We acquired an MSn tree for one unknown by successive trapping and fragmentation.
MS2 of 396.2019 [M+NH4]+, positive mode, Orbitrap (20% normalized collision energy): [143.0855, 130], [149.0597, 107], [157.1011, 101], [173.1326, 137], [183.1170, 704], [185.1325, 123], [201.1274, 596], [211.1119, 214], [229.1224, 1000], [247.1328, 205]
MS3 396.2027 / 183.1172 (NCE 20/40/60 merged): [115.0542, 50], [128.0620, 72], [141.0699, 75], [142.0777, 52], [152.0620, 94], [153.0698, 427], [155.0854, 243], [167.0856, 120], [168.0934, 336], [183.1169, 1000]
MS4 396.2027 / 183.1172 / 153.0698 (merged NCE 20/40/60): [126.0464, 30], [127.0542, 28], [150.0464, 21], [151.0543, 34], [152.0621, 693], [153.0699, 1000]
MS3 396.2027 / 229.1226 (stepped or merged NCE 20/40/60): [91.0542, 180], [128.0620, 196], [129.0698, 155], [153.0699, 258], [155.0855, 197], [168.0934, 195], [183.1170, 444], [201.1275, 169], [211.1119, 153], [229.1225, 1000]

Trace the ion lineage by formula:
C20H30NO7+, minus C6H15NO7 gives C14H15+, minus C2H6 gives C12H9+
C20H30NO7+, minus C5H13NO5 gives C15H17O2+
FORMULA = C20H26O7
NP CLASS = Terpenoids > Sesquiterpenoids > Germacrane sesquiterpenoids
SMILES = OCC1=CC2OC(=O)C(=C)C2C(OC(=O)C(=C)C(O)CO)CC(C)=CCC1
NAME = cnicin
